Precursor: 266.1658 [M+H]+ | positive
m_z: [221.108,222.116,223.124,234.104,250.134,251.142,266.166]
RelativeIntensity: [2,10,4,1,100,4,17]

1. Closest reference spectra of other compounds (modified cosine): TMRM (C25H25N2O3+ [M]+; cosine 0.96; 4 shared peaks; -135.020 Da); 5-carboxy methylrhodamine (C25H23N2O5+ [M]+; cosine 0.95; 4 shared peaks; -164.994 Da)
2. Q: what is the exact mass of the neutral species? 265.1579
3. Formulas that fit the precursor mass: C14H20FN3O (-1.9 ppm), C17H19N3 (+2.4 ppm), C7H17F2N9 (+3.9 ppm), C16H24ClN (-4.5 ppm), C9H23N5O2S (+4.8 ppm)
4. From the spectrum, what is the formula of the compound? C17H19N3
5. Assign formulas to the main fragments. 251.142 C16H17N3+; 250.134 C16H16N3+; 222.116 C15H14N2+
6. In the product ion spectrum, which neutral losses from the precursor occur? CH3 (a methyl radical) to 251.142
7. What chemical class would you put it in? Organoheterocyclic compounds > Quinolines and derivatives > Benzoquinolines
8. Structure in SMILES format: CN(C)c1ccc2cc3ccc(N(C)C)cc3nc2c1
9. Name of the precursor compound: Acridine orange
10. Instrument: Orbitrap ID-X
11. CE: NCE 60
